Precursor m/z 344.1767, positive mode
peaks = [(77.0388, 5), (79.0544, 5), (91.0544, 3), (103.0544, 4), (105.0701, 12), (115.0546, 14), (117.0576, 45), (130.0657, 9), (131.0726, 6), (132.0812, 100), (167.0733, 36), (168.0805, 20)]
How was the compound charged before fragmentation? [M+H]+. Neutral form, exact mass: 343.1685. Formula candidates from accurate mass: C10H24F2N7O2P (-0.9 ppm), C22H21N3O (+2.8 ppm), C13H28Cl2FN5 (-3.4 ppm), C12H19F2N9O (+4.0 ppm), C9H23F2N9OS (-5.9 ppm); 43 CHNOPSFCl formulas within 10 ppm. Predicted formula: C22H21N3O. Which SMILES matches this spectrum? c1cccc2c1CCN2CC(=O)NC(c1ccccc1)c1ccccn1. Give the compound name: 2-(2,3-dihydro-1H-indol-1-yl)-N-[phenyl(pyridin-2-yl)methyl]acetamide. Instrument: Bruker timsTOF Pro 2. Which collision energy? 60 eV. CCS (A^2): 182.4.
